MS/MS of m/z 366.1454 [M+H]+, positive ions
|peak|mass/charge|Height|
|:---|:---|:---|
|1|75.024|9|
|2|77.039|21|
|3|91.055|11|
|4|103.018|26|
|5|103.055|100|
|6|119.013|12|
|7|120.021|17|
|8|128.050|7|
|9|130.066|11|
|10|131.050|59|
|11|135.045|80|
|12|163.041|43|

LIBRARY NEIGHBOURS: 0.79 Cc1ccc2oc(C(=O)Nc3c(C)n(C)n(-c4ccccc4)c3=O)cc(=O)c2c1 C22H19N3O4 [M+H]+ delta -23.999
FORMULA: C20H19N3O4
DIAGNOSTIC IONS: 91.055 = benzyl/tropylium; 77.039 = phenyl
GROUPS: ester; amide; methoxy; benzene ring
SMILES: COC(=O)c1cccc(C(=O)NC(Cc2nc(C)no2)c2ccccc2)c1
INSTRUMENT: Bruker timsTOF Pro 2
COLLISION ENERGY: 60 eV
CCS: 190.8
